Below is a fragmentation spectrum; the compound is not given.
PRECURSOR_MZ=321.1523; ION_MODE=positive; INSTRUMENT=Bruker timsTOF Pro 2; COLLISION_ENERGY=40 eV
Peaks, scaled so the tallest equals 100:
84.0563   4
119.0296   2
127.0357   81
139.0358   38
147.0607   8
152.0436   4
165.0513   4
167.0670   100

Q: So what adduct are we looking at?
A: [M+H]+
Q: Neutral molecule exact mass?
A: 320.1449
Q: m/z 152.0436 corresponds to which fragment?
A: C9H6F2+
Q: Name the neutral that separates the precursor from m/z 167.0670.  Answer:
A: C6H10N4O
Q: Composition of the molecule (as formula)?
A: C16H18F2N4O
Q: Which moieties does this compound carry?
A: amide, benzene ring, aryl fluoride
Q: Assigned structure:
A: C1CC(C(=O)N(C)Cc2ncnn2C)(c2ccc(F)cc2F)C1
